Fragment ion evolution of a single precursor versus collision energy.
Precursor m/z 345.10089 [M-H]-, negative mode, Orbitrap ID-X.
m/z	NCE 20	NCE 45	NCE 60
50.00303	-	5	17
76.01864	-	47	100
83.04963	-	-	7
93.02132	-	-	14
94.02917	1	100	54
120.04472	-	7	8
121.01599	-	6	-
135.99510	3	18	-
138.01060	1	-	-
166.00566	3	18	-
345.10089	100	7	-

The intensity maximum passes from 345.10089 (C18H18ClN2O3-) at low energy to 76.01864 (C5H2N-) at high energy.
Annotate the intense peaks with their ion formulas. 94.02917 C5H4NO-, 76.01864 C5H2N-
Empirical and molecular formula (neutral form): C18H19ClN2O3
Structure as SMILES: O=C(NCc1ccc(Cl)cc1)c1ccc(OCC2CCCO2)nc1
